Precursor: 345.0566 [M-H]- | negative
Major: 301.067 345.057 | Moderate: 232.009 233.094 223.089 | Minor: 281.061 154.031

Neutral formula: C13H15FN2O6S. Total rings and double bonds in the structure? 7. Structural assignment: CS(=O)(=O)Nc1cc(C(=O)N2CCOCC2C(=O)O)ccc1F. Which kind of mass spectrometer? Bruker timsTOF Pro 2. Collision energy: 20 eV. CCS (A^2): 170.7.
